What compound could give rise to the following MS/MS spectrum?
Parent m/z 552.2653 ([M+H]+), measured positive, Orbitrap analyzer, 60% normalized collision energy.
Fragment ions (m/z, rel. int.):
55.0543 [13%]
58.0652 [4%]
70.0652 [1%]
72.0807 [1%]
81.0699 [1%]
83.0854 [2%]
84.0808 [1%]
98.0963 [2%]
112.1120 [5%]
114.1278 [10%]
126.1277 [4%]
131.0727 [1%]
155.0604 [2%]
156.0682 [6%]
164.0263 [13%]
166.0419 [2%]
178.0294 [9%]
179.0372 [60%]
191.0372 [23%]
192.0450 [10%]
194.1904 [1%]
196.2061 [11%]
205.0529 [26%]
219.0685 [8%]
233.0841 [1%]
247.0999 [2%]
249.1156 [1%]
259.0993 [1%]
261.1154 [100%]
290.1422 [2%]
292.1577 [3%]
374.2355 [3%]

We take [M+H]+, so the intact neutral weighs 552.2653 - 1.0073 = 551.2580 Da.
Searched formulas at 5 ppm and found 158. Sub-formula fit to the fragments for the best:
C31H39Cl2N5 -0.4 ppm, 100%
C27H42N3O5PS -0.5 ppm, 100%
C28H42ClN3O4S -0.8 ppm, 100%
C29H35ClFN7O +0.8 ppm, 100%
C25H36F2N7O3P -0.9 ppm, 100%
Tied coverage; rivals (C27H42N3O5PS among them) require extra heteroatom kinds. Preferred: C31H39Cl2N5, -0.4 ppm, RDBE 14.
Top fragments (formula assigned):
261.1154 C15H18ClN2+, loss of C16H22ClN3
205.0529 C11H10ClN2+, loss of C20H30ClN3
196.2061 C13H26N+, loss of C18H14Cl2N4
191.0372 C10H8ClN2+, loss of C21H32ClN3
179.0372 C9H8ClN2+, loss of C22H32ClN3
164.0263 C9H7ClN+, loss of C22H33ClN4
55.0543 C4H7+, loss of C27H33Cl2N5
Here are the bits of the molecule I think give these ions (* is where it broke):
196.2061 *CCCCCCN(C)CCCCCC*
The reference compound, CN(CCCCCCNc1ccnc2cc(Cl)ccc12)CCCCCCNc1ccnc2cc(Cl)ccc12, has the formula C31H39Cl2N5.
